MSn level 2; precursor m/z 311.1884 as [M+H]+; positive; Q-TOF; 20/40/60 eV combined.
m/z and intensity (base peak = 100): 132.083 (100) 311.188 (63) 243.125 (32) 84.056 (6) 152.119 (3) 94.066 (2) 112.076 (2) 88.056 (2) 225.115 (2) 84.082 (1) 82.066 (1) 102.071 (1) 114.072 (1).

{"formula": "C15H23FN4O2", "smiles": "O=C(CN1CC(F)CC1CO)Nc1ccnn1C1CCCC1", "name": "N-(1-cyclopentyl-1H-pyrazol-5-yl)-2-[(2S,4S)-4-fluoro-2-(hydroxymethyl)pyrrolidin-1-yl]acetamide"}
